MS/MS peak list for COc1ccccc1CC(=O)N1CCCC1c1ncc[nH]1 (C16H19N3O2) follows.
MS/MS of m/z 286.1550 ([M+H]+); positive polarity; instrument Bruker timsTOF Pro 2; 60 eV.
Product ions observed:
m/z 121.0749 / 38, 119.0609 / 11, 109.0768 / 3, 106.0531 / 34, 94.0658 / 3, 93.0705 / 3, 91.0547 / 100, 82.0532 / 3, 81.0457 / 9, 80.0505 / 2, 77.0393 / 2, 70.0661 / 13, 69.0457 / 23, 65.0397 / 3
Ion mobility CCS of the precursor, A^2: 164.7
